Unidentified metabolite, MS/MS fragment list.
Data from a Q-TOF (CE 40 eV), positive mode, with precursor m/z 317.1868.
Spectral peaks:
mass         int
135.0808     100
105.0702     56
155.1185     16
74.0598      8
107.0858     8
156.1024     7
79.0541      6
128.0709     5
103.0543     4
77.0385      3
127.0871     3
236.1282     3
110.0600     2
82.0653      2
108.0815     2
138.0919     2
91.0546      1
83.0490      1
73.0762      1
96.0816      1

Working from [M+H]+: M = 317.1868 - 1.0073 = 316.1795 Da.
24 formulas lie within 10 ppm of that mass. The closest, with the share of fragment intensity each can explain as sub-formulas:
C15H25FN2O4 -1.0 ppm, 92%
C18H24N2O3 +2.6 ppm, 95%
C12H25N6O2P +5.9 ppm, 96%
C11H21FN8O2 +7.5 ppm, 95%
Tied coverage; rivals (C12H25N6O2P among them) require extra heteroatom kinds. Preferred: C18H24N2O3, +2.6 ppm, RDBE 8.
Peak-by-peak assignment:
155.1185 C8H15N2O+, loss of C10H10O2
135.0808 C9H11O+, loss of C9H14N2O2
107.0858 C8H11+, loss of C10H14N2O3
105.0702 C8H9+, loss of C10H16N2O3
103.0543 C8H7+, loss of C10H18N2O3
79.0541 C6H7+, loss of C12H18N2O3
77.0385 C6H5+, loss of C12H20N2O3; phenyl
For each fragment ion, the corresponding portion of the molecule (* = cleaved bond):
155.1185 *N1CC(NC(=O)C2CCC2)C1
135.0808 *Cc1cc(C)ccc1OC
107.0858 *Cc1cc(C)ccc1*
105.0702 *Cc1cc(C)ccc1*
Correct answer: COc1ccc(C)cc1CC(=O)N1CC(NC(=O)C2CCC2)C1 with formula C18H24N2O3
Positional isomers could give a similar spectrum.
